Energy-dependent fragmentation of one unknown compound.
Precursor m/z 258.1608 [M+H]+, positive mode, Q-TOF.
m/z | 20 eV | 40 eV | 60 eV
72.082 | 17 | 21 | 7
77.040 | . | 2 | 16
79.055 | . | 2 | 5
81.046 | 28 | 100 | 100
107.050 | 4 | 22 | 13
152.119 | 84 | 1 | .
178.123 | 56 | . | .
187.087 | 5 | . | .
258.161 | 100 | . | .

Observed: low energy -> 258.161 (C15H20N3O+) base peak; high energy -> 81.046 (C4H5N2+) base peak.
What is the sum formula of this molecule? C15H19N3O. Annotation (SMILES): CC1(C)CN(Cc2c[nH]cn2)Cc2ccccc2O1.
